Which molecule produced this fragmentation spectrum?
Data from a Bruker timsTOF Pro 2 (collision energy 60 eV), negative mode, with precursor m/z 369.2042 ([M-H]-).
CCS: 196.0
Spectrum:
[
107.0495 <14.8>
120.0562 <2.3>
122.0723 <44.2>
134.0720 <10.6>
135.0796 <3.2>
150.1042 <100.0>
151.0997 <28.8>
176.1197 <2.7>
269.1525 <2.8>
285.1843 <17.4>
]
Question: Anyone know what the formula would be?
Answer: C19H26N6O2
Question: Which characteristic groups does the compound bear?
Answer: carboxylic acid, aniline nitrogen, piperidine, pyrimidine
Question: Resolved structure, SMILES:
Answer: CC(C)(C)c1cc(N2CCC(c3nncn3C3CC3)CC2)nc(C(=O)O)n1
Question: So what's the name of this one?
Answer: 4-tert-butyl-6-[4-(4-cyclopropyl-4H-1,2,4-triazol-3-yl)piperidin-1-yl]pyrimidine-2-carboxylic acid
